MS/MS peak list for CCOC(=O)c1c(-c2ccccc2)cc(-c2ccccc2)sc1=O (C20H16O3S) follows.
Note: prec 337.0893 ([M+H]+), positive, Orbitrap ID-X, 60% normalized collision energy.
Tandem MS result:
m/z (Th),RelativeIntensity
121.0105,443
191.0854,127
202.0775,369
223.0576,193
230.0727,246
234.0497,1000
235.0576,168
263.0525,478
